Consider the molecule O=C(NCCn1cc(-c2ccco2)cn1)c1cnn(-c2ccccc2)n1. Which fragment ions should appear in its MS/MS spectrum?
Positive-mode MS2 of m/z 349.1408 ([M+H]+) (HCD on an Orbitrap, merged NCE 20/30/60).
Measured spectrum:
+++ over 30%:
171.0668 [C9H7N4+], 172.0508 [C9H6N3O+], 215.0929 [C11H11N4O+]
++ 5 to 30%:
190.0614, 349.1410 [C18H17N6O2+]
+ up to 5%:
45.0336, 89.0387, 116.0497, 117.0449 [C7H5N2+]
